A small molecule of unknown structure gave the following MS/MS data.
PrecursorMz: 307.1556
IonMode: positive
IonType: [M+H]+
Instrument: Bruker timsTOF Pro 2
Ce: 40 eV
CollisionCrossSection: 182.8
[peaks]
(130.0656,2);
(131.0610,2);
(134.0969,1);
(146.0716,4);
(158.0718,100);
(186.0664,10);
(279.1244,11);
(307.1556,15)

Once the [M+H]+ adduct is accounted for, M = 307.1556 - 1.0073 = 306.1483 Da.
Elemental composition C18H18N4O (+0.9 ppm, RDBE 12), picked from 27 formulas within 10 ppm.
Peak-by-peak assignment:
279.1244 C16H15N4O+, loss of ethylene (C2H4)
186.0664 C10H8N3O+, loss of C8H11N
158.0718 C9H8N3+, loss of C9H11NO
146.0716 C8H8N3+, loss of C10H11NO
Fragment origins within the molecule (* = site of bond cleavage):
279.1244 *N(C(=O)Cn1nccc1-c1ccncc1)c1ccccc1
186.0664 *C(=O)Cn1nccc1-c1ccncc1
158.0718 *Cn1nccc1-c1ccncc1
146.0716 *n1nccc1-c1ccncc1
Hit: N-ethyl-N-phenyl-2-[5-(pyridin-4-yl)-1H-pyrazol-1-yl]acetamide, C18H18N4O, CCN(C(=O)Cn1nccc1-c1ccncc1)c1ccccc1
